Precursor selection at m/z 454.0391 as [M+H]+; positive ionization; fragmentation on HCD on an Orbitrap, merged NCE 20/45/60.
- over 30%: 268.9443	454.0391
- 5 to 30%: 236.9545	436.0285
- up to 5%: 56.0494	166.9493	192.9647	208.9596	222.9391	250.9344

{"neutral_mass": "453.0324", "precursor_ion": "C21H17BrN3O4+", "neutral_losses": "H2O (water) to 436.0285", "formula": "C21H16BrN3O4", "groups": "amide; benzene ring; pyrazole; aryl bromide", "smiles": "Cc1c(NC(=O)c2cc3cc(Br)ccc3oc2=O)c(=O)n(-c2ccccc2)n1C"}
